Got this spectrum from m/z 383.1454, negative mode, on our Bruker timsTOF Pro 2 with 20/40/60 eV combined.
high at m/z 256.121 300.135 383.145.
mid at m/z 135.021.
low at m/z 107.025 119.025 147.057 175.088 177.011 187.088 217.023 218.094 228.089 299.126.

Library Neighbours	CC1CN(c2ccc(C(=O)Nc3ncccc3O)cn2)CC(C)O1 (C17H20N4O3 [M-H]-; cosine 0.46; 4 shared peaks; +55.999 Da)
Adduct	[M-H]-
Candidate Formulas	C20H29ClO3S (+0.2 ppm), C12H25ClN6O6 (+0.7 ppm), C16H19F3N6O2 (+1.3 ppm); 110 CHNOPSFCl formulas within 10 ppm
Formula	C16H19F3N6O2
Smiles	O=C(Nc1ccc(OCC(F)(F)F)nc1)N1CCC(Cn2cncn2)CC1
Name	4-[(1H-1,2,4-triazol-1-yl)methyl]-N-[6-(2,2,2-trifluoroethoxy)pyridin-3-yl]piperidine-1-carboxamide
